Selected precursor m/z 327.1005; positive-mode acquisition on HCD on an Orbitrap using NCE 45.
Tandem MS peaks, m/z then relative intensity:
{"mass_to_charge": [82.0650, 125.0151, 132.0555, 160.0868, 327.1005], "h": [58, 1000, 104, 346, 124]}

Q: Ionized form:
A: [M+H]+
Q: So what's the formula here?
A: C17H15ClN4O
Q: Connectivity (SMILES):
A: O=C(NCc1ccc(Cl)cc1)c1ccc2nc(C3CC3)cn2n1
